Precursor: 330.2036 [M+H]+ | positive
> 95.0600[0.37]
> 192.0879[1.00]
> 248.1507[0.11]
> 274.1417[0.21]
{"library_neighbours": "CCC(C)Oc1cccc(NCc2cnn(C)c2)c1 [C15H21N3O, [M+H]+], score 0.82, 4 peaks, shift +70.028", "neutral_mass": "329.1964", "formula": "C16H23N7O", "neutral_losses": "C4H8 (butene) to 274.1417", "smiles": "COc1nc(N(C)Cc2cnn(C)c2)nc2c1cnn2C(C)(C)C", "instrument": "Orbitrap ID-X", "collision_energy": "30% (normalized)"}
